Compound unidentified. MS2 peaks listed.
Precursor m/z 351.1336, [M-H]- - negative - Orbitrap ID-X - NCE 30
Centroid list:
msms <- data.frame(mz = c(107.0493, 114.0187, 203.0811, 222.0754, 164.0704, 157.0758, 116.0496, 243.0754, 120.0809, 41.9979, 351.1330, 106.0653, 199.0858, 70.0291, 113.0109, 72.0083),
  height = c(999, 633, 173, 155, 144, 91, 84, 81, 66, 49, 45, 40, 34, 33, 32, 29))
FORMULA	C20H20N2O4
SMILES	Cc1ccccc1OCC(=O)NC(Cc1c[nH]c2ccccc12)C(=O)O
